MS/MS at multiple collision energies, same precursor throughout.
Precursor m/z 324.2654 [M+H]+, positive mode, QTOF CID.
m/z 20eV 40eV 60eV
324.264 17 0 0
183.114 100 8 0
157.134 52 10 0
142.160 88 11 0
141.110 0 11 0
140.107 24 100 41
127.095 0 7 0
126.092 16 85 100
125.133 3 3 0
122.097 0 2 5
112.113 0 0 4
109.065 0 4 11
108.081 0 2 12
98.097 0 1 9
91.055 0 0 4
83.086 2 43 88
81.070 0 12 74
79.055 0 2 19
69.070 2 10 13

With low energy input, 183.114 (C9H15N2O2+) is the prominent product ion; with high energy input, 126.092 (C7H12NO+) is.
{"fragments": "183.114 C9H15N2O2+; 157.134 C8H17N2O+; 142.160 C9H20N+; 140.107 C8H14NO+; 126.092 C7H12NO+; 109.065 C7H9O+; 108.081 C7H10N+; 83.086 C6H11+", "formula": "C18H33N3O2", "smiles": "N(C(=O)NCC1CCCCC1CC)C1CCC(C(=O)NC)CC1", "name": "4-({[(2-ethylcyclohexyl)methyl]carbamoyl}amino)-N-methylcyclohexane-1-carboxamide"}
